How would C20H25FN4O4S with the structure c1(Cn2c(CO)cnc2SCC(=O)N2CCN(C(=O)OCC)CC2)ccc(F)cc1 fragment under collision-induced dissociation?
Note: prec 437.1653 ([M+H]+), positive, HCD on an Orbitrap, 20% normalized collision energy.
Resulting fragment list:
strong (>30%):
279.0598 437.1644
medium (5-30%):
109.0448 153.0116
weak (<5%):
249.0492 311.1170 419.1541
